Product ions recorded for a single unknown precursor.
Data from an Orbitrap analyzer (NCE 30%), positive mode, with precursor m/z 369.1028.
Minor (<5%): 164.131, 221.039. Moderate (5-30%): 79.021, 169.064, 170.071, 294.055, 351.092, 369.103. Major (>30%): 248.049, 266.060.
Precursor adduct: [M+H]+. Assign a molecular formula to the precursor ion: C18H17N4O3S+. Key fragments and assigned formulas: 351.092 C18H15N4O2S+; 248.049 C11H10N3O2S+; 170.071 C10H8N3+. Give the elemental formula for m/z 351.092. C18H15N4O2S+. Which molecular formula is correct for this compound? C18H16N4O3S. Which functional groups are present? amide, aniline nitrogen, benzene ring. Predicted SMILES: CS(=O)(=O)c1ccc(-c2cnc(N)c(C(=O)Nc3ccccc3)n2)cc1.
